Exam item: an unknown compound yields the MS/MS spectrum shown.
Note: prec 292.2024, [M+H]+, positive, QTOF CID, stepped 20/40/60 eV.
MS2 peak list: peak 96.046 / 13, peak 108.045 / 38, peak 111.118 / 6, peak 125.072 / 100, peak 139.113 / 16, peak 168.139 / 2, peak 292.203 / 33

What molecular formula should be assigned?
C16H25N3O2
So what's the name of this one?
3-amino-2-cycloheptyl-N-[(5-hydroxypyridin-3-yl)methyl]propanamide
Structure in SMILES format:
C(CN)(C(=O)NCc1cncc(O)c1)C1CCCCCC1
